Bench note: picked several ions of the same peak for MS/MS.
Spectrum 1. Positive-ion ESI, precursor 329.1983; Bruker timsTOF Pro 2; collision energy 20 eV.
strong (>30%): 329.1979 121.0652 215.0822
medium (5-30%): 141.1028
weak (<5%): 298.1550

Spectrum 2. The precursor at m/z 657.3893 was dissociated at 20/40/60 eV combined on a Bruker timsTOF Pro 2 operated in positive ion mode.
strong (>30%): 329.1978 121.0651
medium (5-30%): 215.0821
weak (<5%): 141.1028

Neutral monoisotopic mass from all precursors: 328.1910 from 329.1983 as [M+H]+; 328.1910 from 657.3893 as [2M+H]+.
{"formula": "C18H24N4O2", "fragments": "from the [M+H]+ precursor, 215.0822 C12H11N2O2+, 141.1028 C7H13N2O+, 121.0652 C8H9O+", "smiles": "CNCC1CCN(C(=O)c2cnn(Cc3ccc(OC)cc3)c2)C1"}
